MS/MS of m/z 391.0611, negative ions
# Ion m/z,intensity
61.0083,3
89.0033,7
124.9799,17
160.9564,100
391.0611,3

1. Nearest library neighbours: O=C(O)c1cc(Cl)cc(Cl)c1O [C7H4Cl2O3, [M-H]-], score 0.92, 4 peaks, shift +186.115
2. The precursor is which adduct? [M-H]-
3. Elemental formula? C19H18Cl2N2O3
4. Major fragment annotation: 160.9564 C6H3Cl2O-; 124.9799 C6H2ClO-; 89.0033 C6HO-
5. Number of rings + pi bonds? 11
6. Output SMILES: O=C(COc1ccc(Cl)cc1Cl)Nc1cccc(N2CCCCC2=O)c1
7. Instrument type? Orbitrap ID-X, MSn scans merged into one pseudo-MS2
8. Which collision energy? NCE 20/30/40/60 merged
